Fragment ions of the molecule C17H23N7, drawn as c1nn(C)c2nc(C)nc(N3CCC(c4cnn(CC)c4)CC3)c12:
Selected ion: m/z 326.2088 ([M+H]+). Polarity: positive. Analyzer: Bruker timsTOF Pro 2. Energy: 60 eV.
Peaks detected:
Ion m/z,Relative intensity [%],assignment
80.0495,11,C5H6N+
81.0449,9,C4H5N2+
122.0718,9,
135.0674,8,C6H7N4+
147.0672,100,C7H7N4+
149.0830,9,C7H9N4+
176.0938,70,C8H10N5+
202.1092,11,C10H12N5+
CCS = 186.5
